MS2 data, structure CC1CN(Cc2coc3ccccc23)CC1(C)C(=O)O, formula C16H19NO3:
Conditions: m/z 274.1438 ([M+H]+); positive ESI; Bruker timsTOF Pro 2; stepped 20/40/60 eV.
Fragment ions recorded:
[77.040] 13; [103.055] 18; [131.050] 100; [142.087] 4; [274.144] 13
